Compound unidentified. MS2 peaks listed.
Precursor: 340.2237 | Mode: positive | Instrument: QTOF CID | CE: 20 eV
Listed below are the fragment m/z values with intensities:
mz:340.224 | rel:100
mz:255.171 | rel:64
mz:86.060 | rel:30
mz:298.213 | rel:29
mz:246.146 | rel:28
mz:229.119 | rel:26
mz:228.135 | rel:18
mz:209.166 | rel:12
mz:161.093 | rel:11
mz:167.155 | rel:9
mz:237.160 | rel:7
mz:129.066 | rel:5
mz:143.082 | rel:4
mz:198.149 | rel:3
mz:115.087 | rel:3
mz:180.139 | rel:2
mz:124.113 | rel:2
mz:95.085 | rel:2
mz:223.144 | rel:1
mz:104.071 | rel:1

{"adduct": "[M+H]+", "formula": "C17H29N3O4", "smiles": "COC(=O)CCNC(=O)CN1CCN(C(C)=O)C2(CCCCC2)C1"}
